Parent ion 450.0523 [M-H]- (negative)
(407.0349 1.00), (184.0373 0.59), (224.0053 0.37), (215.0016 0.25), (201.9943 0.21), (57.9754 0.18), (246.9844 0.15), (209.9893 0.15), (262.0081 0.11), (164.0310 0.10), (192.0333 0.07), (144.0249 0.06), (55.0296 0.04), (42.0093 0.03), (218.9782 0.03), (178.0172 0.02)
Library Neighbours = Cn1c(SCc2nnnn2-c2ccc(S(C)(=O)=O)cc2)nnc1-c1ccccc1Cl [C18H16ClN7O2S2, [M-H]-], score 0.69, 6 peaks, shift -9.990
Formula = C18H13ClF3N7S
Fragments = 224.0053 C9H7ClN3S-; 209.9893 C8H5ClN3S-; 192.0333 C9H7ClN3-
Smiles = Cn1c(SCc2nnnn2-c2ccc(C(F)(F)F)cc2)nnc1-c1ccccc1Cl
Instrument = Orbitrap ID-X, MSn scans merged into one pseudo-MS2
Collision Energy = merged NCE 15/20/40/60
